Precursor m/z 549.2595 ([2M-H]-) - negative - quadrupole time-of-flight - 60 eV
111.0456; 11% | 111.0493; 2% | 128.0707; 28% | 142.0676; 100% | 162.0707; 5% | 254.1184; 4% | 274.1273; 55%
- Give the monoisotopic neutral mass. 275.1333
- Molecular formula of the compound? C13H19F2NO3
- Fragmentation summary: 142.0676 C7H9FNO-; 128.0707 C6H10NO2-; 111.0456 C6H7O2-
- Output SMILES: O=C(NC1CCCC1C(=O)O)C1CCC(F)(F)CC1
- Any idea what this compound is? rac-(1R,2S)-2-(4,4-difluorocyclohexaneamido)cyclopentane-1-carboxylic acid
